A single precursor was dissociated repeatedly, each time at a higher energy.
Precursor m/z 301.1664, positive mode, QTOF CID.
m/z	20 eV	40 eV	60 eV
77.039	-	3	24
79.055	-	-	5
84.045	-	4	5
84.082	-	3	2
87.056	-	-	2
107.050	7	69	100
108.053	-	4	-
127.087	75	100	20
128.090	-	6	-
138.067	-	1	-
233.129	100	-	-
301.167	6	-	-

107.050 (C7H7O+) becomes the base peak at high energy, while 233.129 (C13H17N2O2+) holds that role at low energy.
Adduct	[M+H]+
Formula	C16H20N4O2
Smiles	c1cc(O)ccc1CN(C(=O)NCCn1ccnc1)C1CC1
